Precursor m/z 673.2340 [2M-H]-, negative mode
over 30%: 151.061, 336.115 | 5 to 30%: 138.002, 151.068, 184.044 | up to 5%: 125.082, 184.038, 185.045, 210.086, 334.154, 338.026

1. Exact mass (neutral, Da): 337.1209
2. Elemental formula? C14H19N5O3S
3. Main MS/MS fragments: 138.002 C6H4NOS-; 125.082 C5H9N4-
4. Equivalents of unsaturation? 8
5. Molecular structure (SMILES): O=C(OCC)c1sc(NC(=O)NCCCc2nc[nH]n2)cc1C
6. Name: ethyl 3-methyl-5-({[3-(1H-1,2,4-triazol-3-yl)propyl]carbamoyl}amino)thiophene-2-carboxylate
7. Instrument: Bruker timsTOF Pro 2
8. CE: 20/40/60 eV combined
9. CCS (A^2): 270.8
